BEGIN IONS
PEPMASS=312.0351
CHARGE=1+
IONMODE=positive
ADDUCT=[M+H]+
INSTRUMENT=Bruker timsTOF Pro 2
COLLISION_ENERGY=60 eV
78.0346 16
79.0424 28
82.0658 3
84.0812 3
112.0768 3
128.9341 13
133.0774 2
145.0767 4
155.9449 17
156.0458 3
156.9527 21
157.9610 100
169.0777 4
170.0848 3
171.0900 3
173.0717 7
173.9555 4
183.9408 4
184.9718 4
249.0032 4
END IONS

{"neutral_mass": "311.0269", "formula": "C12H14BrN3O2", "precursor_ion": "C12H15BrN3O2+", "fragments": "157.9610 C5H5BrN+, 156.9527 C5H4BrN+, 79.0424 C5H5N+", "groups": "amide, pyridine, pyrrolidine, aryl bromide", "smiles": "CC1CN(C(=O)c2ccncc2Br)CC1C(N)=O"}
